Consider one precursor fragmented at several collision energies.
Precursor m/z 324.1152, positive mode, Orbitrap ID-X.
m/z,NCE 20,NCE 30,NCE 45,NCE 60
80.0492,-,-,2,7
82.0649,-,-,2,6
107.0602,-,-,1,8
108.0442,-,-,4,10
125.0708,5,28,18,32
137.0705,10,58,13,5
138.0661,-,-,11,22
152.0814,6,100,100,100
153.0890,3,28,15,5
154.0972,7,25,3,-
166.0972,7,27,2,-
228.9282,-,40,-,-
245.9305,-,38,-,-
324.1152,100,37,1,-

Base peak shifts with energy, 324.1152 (C15H16F2N3O3+) first, then 152.0814 (C7H10N3O+) at the top of the ramp.
- State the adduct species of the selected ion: [M+H]+
- Which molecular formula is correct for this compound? C15H15F2N3O3
- 2D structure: Cn1[nH]c(=O)c2c1CN(C(=O)COc1cc(F)cc(F)c1)CC2
